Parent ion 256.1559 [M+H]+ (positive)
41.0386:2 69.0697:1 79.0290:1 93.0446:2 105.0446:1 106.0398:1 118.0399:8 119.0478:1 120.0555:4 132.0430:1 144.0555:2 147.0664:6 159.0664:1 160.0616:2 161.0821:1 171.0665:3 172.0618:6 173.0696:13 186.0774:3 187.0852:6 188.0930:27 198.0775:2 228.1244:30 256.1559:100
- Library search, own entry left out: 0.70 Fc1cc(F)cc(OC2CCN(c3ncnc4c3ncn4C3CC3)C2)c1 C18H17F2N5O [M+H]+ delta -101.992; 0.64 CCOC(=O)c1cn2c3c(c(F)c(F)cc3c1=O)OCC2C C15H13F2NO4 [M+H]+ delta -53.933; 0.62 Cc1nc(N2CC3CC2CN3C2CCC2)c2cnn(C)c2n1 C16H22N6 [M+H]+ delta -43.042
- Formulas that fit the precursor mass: C14H17N5 (+0.9 ppm), C10H22FNO5 (+1.7 ppm), C11H18FN5O (-3.6 ppm)
- What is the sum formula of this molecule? C14H17N5
- Exercise: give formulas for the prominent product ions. 228.1244 C12H14N5+, 188.0930 C9H10N5+, 173.0696 C8H7N5+
- Loss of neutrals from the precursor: C2H4 (ethylene) to 228.1244
- Functional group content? nitrile; pyridine; pyrazole
- Suggested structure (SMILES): Cc1nn(C)c2nc(NCC3CCC3)c(C#N)cc12
- Instrument: Orbitrap ID-X
- Which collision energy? stepped or merged NCE 20/45/60
